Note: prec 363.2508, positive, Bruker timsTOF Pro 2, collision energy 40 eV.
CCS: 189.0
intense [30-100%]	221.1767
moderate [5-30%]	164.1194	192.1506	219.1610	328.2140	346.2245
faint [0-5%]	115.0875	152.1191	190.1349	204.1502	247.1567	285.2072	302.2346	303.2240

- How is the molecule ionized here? [M+H]+
- Which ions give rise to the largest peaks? 346.2245 C18H28N5O2+; 328.2140 C18H26N5O+; 221.1767 C12H21N4+; 192.1506 C11H18N3+; 164.1194 C9H14N3+
- Annotate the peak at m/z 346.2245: C18H28N5O2+
- Molecular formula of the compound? C18H30N6O2
- Structural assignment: CCCC(NC(N)=O)C(=O)N1CCCC(c2nnc3n2CCCCC3)C1
